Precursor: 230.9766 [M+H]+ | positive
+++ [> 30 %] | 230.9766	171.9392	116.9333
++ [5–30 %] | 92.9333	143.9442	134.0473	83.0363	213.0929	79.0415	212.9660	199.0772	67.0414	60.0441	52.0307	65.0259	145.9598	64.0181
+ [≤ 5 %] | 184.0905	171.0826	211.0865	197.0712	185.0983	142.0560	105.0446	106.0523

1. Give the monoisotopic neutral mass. 229.9691
2. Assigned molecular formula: C7H7BrN2O2
3. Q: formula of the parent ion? C7H8BrN2O2+
4. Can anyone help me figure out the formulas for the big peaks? 171.9392 C5H3BrNO+; 143.9442 C4H3BrN+; 134.0473 C7H6N2O+
5. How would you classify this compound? Carboxylic acids and derivatives
6. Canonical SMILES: n12cc(Br)cc1C(=O)NCC2O
7. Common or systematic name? Mukanadin C
8. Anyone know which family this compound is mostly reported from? Agelasidae
9. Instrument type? Orbitrap ID-X, MSn scans merged into one pseudo-MS2
10. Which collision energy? NCE 20/40/45/60 merged
